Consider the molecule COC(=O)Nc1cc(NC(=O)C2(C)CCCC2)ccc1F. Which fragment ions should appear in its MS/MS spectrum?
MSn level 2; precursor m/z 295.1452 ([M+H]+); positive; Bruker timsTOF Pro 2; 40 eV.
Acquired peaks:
83.0855 [100%](C6H11+) 98.0403 [2%] 125.0515 [3%](C6H6FN2+) 153.0466 [10%](C7H6FN2O+)
263.1203 [6%](C14H16FN2O2+)
CCS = 170.0
